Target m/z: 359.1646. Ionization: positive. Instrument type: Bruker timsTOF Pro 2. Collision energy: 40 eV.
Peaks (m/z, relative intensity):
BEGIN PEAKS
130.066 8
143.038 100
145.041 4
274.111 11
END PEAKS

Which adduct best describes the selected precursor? [M+H]+
Determine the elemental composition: C19H23ClN4O
Groups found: amide, tertiary amine, benzene ring, pyrazole, aryl chloride
Structure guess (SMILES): Cc1c(Cl)c(CN2Cc3ccccc3CC2C(=O)NC2CC2)nn1C
